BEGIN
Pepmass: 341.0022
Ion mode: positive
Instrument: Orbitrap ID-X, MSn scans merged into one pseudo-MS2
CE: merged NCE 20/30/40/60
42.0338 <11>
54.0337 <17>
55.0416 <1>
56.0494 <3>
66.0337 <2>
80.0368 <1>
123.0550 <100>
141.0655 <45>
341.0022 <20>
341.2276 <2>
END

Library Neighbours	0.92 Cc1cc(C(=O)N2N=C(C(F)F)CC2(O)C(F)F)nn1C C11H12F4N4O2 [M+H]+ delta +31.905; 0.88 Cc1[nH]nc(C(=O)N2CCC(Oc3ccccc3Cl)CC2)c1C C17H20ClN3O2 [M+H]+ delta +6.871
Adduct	[M+H]+
Formula	C13H10Cl2N4OS
Fragments	123.0550 C6H7N2O+
Smiles	Cc1cc(C(=O)Nc2nc3c(Cl)c(Cl)ccc3s2)nn1C
